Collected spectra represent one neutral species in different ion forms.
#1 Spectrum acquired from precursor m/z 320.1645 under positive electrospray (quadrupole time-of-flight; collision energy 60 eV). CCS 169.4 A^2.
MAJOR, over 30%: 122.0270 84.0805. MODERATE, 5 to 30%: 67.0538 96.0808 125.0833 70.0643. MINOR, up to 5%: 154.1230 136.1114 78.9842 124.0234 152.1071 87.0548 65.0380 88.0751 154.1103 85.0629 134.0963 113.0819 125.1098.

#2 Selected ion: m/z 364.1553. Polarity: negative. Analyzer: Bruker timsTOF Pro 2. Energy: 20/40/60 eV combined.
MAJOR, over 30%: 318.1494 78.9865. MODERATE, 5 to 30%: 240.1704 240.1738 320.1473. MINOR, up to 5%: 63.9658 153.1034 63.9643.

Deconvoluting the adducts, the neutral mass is 319.1572 from 320.1645 as [M+H]+, 319.1571 from 364.1553 as [M+HCOO]-.
Which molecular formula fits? C13H25N3O4S. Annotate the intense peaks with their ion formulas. from the [M+HCOO]- precursor, 318.1494 C13H24N3O4S-; 240.1704 C12H22N3O2-; 153.1034 C8H13N2O-; 78.9865 CH3O2S-; 63.9643 O2S-. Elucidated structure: CN(CC(=O)NC1CCCC1N1CCC(O)C1)S(C)(=O)=O.
